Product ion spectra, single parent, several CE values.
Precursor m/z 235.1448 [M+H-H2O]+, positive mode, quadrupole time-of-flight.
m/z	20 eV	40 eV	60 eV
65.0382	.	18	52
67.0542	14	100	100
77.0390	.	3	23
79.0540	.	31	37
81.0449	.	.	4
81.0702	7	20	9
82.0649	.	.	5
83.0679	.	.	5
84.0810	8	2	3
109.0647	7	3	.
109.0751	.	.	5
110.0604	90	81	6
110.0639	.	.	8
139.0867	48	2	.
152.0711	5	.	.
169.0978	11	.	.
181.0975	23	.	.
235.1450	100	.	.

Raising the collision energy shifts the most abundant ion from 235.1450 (C13H19N2O2+) to 67.0542 (C5H7+).
- Give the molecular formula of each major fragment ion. 181.0975 C9H13N2O2+, 169.0978 C8H13N2O2+, 139.0867 C7H11N2O+, 110.0604 C6H8NO+, 81.0702 C6H9+, 79.0540 C6H7+, 77.0390 C6H5+, 67.0542 C5H7+
- Molecular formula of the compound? C13H20N2O3
- Report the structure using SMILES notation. O=C(NCC(C(=O)O)C1CCC1)N1CC2CC1C2
